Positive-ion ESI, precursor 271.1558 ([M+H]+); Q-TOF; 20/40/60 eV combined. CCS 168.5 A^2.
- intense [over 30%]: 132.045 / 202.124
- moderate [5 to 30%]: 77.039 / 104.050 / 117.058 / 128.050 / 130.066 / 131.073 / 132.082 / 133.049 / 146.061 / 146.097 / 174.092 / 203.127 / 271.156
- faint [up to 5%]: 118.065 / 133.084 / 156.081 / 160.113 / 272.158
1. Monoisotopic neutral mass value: 270.1481
2. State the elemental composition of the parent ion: C15H19N4O+
3. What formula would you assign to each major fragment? 202.124 C13H16NO+, 174.092 C11H12NO+, 132.082 C9H10N+, 132.045 C8H6NO+, 117.058 C8H7N+
4. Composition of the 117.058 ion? C8H7N+
5. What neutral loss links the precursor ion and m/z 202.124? C2H3N3
6. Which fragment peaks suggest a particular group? 77.039 = phenyl
7. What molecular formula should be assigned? C15H18N4O
8. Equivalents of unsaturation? 9
9. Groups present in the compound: amide; benzene ring
10. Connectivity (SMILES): CC1Cc2ccccc2N(C(=O)CCn2cncn2)C1
